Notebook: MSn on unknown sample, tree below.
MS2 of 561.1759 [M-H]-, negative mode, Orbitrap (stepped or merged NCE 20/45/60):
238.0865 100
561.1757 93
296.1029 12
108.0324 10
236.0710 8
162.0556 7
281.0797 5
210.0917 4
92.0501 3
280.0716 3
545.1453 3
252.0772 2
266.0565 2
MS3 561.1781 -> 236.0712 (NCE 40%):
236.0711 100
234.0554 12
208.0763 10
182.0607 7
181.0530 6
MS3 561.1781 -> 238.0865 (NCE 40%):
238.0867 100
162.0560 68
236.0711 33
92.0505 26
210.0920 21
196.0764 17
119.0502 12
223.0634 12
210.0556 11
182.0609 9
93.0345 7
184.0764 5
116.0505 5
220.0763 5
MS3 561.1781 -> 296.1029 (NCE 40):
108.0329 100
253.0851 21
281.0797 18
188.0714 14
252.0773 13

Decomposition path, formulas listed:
C32H25N4O6- -(C17H15N3O4)-> C15H10NO2-
C32H25N4O6- -(C17H13N3O4)-> C15H12NO2-
C32H25N4O6- -(C16H11NO3)-> C16H14N3O3-
State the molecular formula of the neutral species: C32H26N4O6. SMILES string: COc1cc2nccc(Oc3ccc(NC(=O)c4cc5c(n(-c6ccccc6)c4=O)CCCC5=O)nc3)c2cc1OC.
